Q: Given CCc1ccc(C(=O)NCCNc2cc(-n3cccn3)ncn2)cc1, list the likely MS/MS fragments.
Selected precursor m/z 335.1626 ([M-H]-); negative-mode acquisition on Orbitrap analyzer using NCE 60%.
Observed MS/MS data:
strong (>30%): 160.0619
medium (5-30%): 41.9980 [CNO-] 65.0139 [C3HN2-] 133.0511
weak (<5%): 67.0296 [C3H3N2-] 92.0247
